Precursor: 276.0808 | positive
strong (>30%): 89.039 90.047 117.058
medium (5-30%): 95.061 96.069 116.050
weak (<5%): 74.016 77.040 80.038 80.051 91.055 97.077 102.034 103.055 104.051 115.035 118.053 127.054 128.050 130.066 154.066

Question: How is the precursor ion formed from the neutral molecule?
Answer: [M+H]+
Question: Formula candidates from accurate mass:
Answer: C13H13N3O2S (+2.5 ppm), C11H18NO3PS (-3.6 ppm), C8H13F4N3OS (+7.2 ppm); 34 CHNOPSFCl formulas within 10 ppm
Question: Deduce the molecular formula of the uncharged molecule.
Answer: C13H13N3O2S
Question: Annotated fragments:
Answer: 117.058 C8H7N+, 116.050 C8H6N+, 103.055 C8H7+, 97.077 C5H9N2+, 96.069 C5H8N2+, 95.061 C5H7N2+
Question: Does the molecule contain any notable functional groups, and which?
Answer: aniline nitrogen, sulfonamide, benzene ring, imidazole, alkyne
Question: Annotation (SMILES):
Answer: C#Cc1cccc(NS(=O)(=O)c2cn(C)c(C)n2)c1
Question: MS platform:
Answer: Bruker timsTOF Pro 2
Question: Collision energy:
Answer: 60 eV
Question: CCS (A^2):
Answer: 162.0
